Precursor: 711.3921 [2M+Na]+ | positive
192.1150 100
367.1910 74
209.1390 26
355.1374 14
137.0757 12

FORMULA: C19H25FN4O
PRECURSOR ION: C38H50F2N8NaO2+
FRAGMENTS: 367.1910 C19H25FN4NaO+, 209.1390 C10H17N4O+, 137.0757 C9H10F+
SMILES: Cc1ccc(C(C)NC(=O)N2CCC(Cn3cccn3)CC2)cc1F
INSTRUMENT: Bruker timsTOF Pro 2
COLLISION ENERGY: 60 eV
CCS: 256.9
